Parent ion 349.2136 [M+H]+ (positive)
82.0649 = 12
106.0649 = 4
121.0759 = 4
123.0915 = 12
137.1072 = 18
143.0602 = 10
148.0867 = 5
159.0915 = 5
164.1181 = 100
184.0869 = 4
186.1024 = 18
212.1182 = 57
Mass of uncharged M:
348.2062
What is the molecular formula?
C20H24N6
Precursor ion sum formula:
C20H25N6+
SMILES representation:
Cc1nc(C)c(C)c(N2CCN(c3nc4ccccc4nc3C)CC2)n1
MS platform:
Orbitrap ID-X
CE:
NCE 60%
